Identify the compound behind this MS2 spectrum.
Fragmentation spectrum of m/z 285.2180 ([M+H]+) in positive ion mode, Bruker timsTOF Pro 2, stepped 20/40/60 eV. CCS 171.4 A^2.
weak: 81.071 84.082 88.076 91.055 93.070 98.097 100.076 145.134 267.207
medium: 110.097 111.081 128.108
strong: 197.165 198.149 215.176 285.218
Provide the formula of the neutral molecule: C15H28N2O3
Which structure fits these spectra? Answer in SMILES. C(NC(=O)CCC)C1(CNC(=O)CCC)CCOCC1
